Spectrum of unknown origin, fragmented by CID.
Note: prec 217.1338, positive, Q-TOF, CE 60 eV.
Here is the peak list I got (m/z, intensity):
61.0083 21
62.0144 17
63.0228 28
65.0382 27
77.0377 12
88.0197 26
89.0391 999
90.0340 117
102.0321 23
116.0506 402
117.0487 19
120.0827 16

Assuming [M+H-CH3OH]+, subtracting the adduct gives 217.1338 + 31.0189 = 248.1527 Da for the neutral.
The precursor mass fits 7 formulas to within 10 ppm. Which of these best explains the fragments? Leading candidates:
C14H20N2O2 +1.0 ppm, 99%
C11H21FN2O3 -3.6 ppm, 29%
C7H17FN8O +7.3 ppm, 88%
Formula C14H20N2O2 matches the most product ion signal (+1.0 ppm, 6 rings plus double bonds).
Subformula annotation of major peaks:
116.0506 C8H6N+, loss of C5H11NO
89.0391 C7H5+, loss of C6H12N2O
Likely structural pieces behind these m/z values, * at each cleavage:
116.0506 *Cc1cccc(C#N)c1
89.0391 *Cc1cccc(*)c1
Compound: 3-{[bis(2-methoxyethyl)amino]methyl}benzonitrile. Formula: C14H20N2O2. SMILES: COCCN(CCOC)Cc1cccc(C#N)c1.
